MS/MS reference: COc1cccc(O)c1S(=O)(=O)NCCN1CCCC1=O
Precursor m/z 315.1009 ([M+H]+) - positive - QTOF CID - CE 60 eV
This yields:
69.0335   0.19, 82.0652   0.05, 84.0805   0.19, 93.0339   0.04, 95.0492   0.04, 108.0206   0.08, 111.0917   1.00, 112.0760   0.79
CCS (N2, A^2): 165.7
